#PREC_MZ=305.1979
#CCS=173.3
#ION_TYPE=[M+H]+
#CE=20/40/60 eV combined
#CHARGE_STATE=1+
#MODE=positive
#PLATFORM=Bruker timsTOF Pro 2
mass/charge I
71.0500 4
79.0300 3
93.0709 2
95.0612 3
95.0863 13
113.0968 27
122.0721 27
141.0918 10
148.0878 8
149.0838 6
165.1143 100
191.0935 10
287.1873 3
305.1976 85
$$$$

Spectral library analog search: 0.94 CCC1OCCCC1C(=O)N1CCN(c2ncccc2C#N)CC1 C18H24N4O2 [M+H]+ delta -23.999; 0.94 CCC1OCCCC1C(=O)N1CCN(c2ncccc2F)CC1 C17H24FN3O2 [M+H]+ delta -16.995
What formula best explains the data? C16H24N4O2
Precursor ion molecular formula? C16H25N4O2+
Annotate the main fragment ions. 191.0935 C9H11N4O+, 165.1143 C8H13N4+, 149.0838 C7H9N4+, 148.0878 C8H10N3+, 141.0918 C8H13O2+, 122.0721 C6H8N3+, 113.0968 C7H13O+, 95.0863 C7H11+
In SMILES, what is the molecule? CCC1OCCCC1C(=O)N1CCN(c2cnccn2)CC1
Chemical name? 2-[4-(2-ethyloxane-3-carbonyl)piperazin-1-yl]pyrazine
